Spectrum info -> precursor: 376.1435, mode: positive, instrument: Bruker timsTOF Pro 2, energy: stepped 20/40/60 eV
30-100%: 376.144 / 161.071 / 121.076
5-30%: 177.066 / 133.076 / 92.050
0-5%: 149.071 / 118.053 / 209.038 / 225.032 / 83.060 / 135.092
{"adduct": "[M+H]+", "candidate_formulas": "C17H21N5O3S (-0.8 ppm), C17H24ClF2N3S (+3.9 ppm), C17H26FNO3S2 (+6.4 ppm), C16H24Cl2FN5 (-8.1 ppm); 98 CHNOPSFCl formulas within 10 ppm", "formula": "C17H21N5O3S", "precursor_ion": "C17H22N5O3S+", "rdbe": "10", "smiles": "Cn1c(=O)n(C)c2cc(S(=O)(=O)NCC3CCn4ccnc4C3)ccc21"}
